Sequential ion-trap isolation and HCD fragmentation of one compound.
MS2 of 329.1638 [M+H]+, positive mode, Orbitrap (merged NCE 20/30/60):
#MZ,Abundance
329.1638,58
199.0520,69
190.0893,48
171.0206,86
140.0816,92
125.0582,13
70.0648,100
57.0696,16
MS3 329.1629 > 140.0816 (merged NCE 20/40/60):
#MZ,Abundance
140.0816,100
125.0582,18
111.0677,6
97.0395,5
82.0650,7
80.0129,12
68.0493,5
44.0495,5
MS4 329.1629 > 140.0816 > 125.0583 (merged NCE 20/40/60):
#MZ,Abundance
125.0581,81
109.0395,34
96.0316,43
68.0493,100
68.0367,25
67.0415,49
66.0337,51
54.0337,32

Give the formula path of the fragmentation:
C14H25N4O3S+ -(C8H15NO2S)-> C6H10N3O+ -(CH3)-> C5H7N3O+
FORMULA: C14H24N4O3S
SMILES: CCCCS(=O)(=O)N1CCC(Oc2ccc(N(C)C)nn2)C1
